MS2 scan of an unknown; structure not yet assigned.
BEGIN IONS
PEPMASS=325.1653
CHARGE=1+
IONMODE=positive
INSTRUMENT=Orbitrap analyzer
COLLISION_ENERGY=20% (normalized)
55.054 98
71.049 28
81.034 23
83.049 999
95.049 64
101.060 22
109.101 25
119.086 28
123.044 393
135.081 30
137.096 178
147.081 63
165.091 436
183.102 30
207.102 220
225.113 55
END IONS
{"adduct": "[M+H]+", "formula": "C17H24O6", "smiles": "CC=C(C)C(=O)OC1C=C(CO)C(=O)C(OC(C)=O)C1C(C)C", "main_family": "Asteraceae"}
